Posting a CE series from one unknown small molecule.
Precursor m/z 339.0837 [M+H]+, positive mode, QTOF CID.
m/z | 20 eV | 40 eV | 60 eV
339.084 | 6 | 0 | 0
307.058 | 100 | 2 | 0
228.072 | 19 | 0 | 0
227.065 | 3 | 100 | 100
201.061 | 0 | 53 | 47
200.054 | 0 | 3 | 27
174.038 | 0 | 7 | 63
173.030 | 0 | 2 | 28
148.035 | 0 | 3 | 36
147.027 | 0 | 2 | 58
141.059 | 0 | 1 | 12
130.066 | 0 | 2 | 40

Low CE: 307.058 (C14H15N2O2S2+) most intense. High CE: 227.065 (C13H11N2S+) most intense.
- Fragment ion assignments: 307.058 C14H15N2O2S2+; 227.065 C13H11N2S+; 200.054 C12H10NS+; 174.038 C10H8NS+
- Best-fit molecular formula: C15H18N2O3S2
- SMILES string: COC(C)c1nc(-c2ccc3c(c2)CCN3S(C)(=O)=O)cs1
